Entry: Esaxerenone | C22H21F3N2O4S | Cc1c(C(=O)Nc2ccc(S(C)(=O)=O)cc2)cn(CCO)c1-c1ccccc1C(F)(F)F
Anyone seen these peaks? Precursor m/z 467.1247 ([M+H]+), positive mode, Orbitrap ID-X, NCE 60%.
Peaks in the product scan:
79.0542 = 0.109 <C6H7+>
81.0698 = 0.138
108.0444 = 0.198
180.0810 = 0.190 <C13H10N+>
182.0966 = 0.208 <C13H12N+>
183.1046 = 0.402
186.0715 = 0.462
191.0670 = 0.112
192.0810 = 0.110 <C14H10N+>
204.0622 = 0.199 <C12H8F2N+>
206.0778 = 0.171 <C12H10F2N+>
210.0916 = 0.292 <C14H12NO+>
212.0874 = 0.299
217.0701 = 0.105
230.0979 = 0.417 <C14H13FNO+>
232.0572 = 1.000 <C13H8F2NO+>
232.0935 = 0.332 <C14H12F2N+>
252.0996 = 0.257 <C14H13F3N+>
270.1103 = 0.181 <C14H15F3NO+>
296.0897 = 0.666 <C15H13F3NO2+>
